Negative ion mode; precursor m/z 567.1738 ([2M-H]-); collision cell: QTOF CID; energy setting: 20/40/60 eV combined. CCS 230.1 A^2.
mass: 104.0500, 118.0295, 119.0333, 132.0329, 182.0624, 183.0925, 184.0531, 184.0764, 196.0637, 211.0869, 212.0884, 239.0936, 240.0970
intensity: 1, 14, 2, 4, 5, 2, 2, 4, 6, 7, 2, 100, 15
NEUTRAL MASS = 284.0909
FORMULA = C14H12N4O3
FRAGMENTS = 239.0936 C13H11N4O-, 118.0295 C7H4NO-
SMILES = n1c(C(=Cc2cnnn2C)CC(=O)O)oc2ccccc12
